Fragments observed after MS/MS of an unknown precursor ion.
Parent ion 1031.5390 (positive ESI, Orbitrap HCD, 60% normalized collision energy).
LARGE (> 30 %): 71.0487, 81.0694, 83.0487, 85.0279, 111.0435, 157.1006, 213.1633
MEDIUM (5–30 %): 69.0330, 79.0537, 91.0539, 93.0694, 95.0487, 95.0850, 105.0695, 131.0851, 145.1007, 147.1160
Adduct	[M+H-H2O]+
Formula	C51H84O22
Smiles	COC1(CCC(C)COC2OC(CO)C(O)C(O)C2O)OC2CC3C4CC=C5CC(OC6OC(CO)C(OC7OC(CO)C(O)C7O)C(OC7OC(C)C(O)C(O)C7O)C6O)CCC5(C)C4CCC3(C)C2C1C
